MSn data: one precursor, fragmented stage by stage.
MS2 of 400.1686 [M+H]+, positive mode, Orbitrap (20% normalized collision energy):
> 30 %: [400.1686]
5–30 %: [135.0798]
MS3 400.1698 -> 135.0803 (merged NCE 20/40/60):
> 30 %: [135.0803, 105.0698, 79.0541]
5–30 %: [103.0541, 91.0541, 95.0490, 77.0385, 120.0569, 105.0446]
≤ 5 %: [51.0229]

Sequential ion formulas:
C21H26N3O3S+ -(C12H15N3O2S)-> C9H11O+
{"formula": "C21H25N3O3S", "smiles": "c1cc(CCS(=O)(=O)NCCc2ccc(-c3ccnn3C)cc2)ccc1OC"}
